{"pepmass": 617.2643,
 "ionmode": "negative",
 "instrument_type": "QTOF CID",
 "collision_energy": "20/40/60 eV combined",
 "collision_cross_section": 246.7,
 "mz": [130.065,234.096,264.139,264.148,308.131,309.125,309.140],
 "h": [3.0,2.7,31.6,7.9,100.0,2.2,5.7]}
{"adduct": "[2M-H]-", "neutral_mass": "309.1365", "formula": "C19H19NO3", "rdbe": "11", "smiles": "CCC1c2ccccc2CCN1C(=O)c1cccc(C(=O)O)c1", "name": "3-(1-ethyl-1,2,3,4-tetrahydroisoquinoline-2-carbonyl)benzoic acid"}
